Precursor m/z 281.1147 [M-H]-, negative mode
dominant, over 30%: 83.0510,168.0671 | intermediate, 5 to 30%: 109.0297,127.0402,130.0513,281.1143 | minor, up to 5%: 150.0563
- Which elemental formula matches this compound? C13H18N2O5
- Assigned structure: Cc1noc(C)c1C(C)C(=O)N1CCOCC1C(=O)O
- Which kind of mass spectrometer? Bruker timsTOF Pro 2
- Which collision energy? stepped 20/40/60 eV
- Collision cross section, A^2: 163.5
